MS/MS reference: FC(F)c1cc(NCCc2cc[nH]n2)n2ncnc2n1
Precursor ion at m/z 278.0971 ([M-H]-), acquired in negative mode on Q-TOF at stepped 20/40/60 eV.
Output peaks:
83.037:3 90.010:6 117.020:5 142.022:5 144.032:8 150.035:5 169.033:5 177.046:6 184.044:45 196.044:20 197.052:7 278.097:100
Collision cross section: 158.5
